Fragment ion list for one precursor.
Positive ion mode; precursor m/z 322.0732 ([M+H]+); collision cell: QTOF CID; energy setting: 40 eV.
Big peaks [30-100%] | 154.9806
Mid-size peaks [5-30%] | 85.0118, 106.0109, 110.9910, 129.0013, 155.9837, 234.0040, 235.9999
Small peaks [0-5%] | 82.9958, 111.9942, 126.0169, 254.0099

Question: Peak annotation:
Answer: 254.0099 C8H7F3NO3S+, 235.9999 C8H5F3NO2S+, 234.0040 C8H6F2NO3S+, 154.9806 C6H3O3S+, 106.0109 C3H2F2NO+
Question: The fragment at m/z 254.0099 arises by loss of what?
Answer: C5H8
Question: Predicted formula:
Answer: C13H14F3NO3S
Question: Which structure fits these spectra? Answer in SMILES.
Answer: O=C(O)c1ccc(C(=O)N(CC2CCC2)CC(F)(F)F)s1
Question: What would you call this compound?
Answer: 5-[(cyclobutylmethyl)(2,2,2-trifluoroethyl)carbamoyl]thiophene-2-carboxylic acid
